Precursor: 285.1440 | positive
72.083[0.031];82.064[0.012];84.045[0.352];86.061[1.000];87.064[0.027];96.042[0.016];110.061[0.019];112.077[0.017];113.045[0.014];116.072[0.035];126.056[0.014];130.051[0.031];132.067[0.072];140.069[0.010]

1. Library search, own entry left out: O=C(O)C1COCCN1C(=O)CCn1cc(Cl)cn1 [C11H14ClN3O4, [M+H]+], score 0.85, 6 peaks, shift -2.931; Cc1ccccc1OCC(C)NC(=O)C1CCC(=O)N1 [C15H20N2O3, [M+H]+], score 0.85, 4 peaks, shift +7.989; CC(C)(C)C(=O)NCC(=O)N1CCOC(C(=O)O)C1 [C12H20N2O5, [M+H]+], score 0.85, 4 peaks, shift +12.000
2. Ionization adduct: [M+H]+
3. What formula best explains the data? C13H20N2O5
4. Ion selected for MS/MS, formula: C13H21N2O5+
5. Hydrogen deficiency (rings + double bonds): 5
6. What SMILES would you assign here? CC(C)N1CC(C(=O)N2CCOCC2C(=O)O)CC1=O
7. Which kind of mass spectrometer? Bruker timsTOF Pro 2
8. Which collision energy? 60 eV
9. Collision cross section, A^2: 163.0
